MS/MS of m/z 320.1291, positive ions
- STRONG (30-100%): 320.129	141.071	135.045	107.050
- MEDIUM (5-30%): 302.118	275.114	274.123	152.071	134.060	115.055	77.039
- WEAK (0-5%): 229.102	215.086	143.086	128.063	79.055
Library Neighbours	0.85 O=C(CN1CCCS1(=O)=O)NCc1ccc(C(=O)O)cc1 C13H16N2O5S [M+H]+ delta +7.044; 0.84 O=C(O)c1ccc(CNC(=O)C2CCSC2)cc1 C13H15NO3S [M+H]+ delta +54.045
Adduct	[M+H]+
Neutral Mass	319.1208
Formula	C20H17NO3
Neutral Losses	H2O (water) to 302.118, CH2O2 (formic acid (or H2O + CO)) to 274.123
Rdbe	13
Smiles	O=C(Cc1cccc2ccccc12)NCc1ccc(C(=O)O)cc1
Instrument	Bruker timsTOF Pro 2
Collision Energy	stepped 20/40/60 eV
Ccs	179.4
